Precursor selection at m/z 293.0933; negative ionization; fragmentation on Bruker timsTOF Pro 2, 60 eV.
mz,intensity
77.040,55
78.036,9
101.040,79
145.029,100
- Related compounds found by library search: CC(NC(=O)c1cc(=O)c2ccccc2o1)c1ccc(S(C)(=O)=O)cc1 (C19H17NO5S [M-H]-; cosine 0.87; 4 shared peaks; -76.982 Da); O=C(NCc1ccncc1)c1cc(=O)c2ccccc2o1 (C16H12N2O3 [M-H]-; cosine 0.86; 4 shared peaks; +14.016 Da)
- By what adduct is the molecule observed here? [M-H]-
- Candidate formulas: C17H14N2O3 (+0.5 ppm), C14H18ClF3O (+2.5 ppm), C9H18N4O5S (+2.7 ppm), C11H15N6O2P (+4.0 ppm), C7H15ClF4N6 (+7.8 ppm); 39 CHNOPSFCl formulas within 10 ppm
- Formula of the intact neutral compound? C17H14N2O3
- What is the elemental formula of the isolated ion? C17H13N2O3-
- Major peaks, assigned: 145.029 C9H5O2-, 101.040 C8H5-, 78.036 C5H4N-, 77.040 C6H5-
- Loss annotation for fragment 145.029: C8H8N2O
- RDBE: 12
- Which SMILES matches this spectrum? c1cc(C(C)NC(=O)c2cc(=O)c3ccccc3o2)ccn1
